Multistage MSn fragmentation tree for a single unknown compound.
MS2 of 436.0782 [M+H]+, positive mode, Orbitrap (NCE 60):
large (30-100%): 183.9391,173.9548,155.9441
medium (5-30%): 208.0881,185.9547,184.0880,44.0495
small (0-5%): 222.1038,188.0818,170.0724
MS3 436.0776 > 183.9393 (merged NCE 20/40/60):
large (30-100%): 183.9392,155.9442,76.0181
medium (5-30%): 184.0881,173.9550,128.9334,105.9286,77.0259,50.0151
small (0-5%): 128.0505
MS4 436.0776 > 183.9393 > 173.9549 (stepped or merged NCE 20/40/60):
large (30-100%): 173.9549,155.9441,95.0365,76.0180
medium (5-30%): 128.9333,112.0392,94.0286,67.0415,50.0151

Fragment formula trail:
C18H20BrFN5O2+ -(C12H17FN4O)-> C6H3BrNO+
formula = C18H19BrFN5O2
smiles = CCc1nc(N2CC3CN(C(=O)c4cncc(Br)c4)CC3C2)[nH]c(=O)c1F
